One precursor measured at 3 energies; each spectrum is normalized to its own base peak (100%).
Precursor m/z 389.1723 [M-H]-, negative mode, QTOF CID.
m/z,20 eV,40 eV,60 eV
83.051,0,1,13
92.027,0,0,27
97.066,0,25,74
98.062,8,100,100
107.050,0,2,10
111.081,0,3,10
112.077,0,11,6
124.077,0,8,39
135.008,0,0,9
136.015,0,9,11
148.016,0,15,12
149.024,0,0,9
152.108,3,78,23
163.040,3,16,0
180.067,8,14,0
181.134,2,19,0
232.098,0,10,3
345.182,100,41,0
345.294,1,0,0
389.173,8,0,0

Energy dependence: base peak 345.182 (C19H25N2O4-) at low CE -> 98.062 (C5H8NO-) at high CE.
1. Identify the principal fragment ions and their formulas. 345.182 C19H25N2O4-, 181.134 C10H17N2O-, 180.067 C9H10NO3-, 163.040 C9H7O3-, 152.108 C9H14NO-, 148.016 C8H4O3-, 136.015 C7H4O3-, 124.077 C7H10NO-
2. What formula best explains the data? C20H26N2O6
3. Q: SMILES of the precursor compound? C1(C(=O)O)(C(=O)NC2CCN(C(=O)c3ccc(OC)cc3OC)CC2)CCC1
